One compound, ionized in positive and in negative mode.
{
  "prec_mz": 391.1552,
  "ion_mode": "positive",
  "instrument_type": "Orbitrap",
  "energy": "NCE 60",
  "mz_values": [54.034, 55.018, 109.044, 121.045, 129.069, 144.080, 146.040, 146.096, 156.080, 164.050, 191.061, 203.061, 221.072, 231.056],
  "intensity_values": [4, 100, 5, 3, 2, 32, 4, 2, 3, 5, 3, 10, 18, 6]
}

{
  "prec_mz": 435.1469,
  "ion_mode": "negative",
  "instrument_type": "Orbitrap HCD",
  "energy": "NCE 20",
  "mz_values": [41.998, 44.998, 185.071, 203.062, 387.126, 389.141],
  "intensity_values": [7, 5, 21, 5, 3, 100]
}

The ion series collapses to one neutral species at 390.1479 from 391.1552 as [M+H]+, 390.1487 from 435.1469 as [M+HCOO]-.
Determine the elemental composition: C22H19FN4O2
Interpreted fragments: from the [M+H]+ precursor, 231.056 C12H8FN2O2+, 203.061 C11H8FN2O+, 144.080 C10H10N+, 109.044 C7H6F+, 55.018 C3H3O+
Please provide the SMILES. O=C(Cn1cnc(-c2ccc(F)cc2)cc1=O)NCCc1c[nH]c2ccccc12
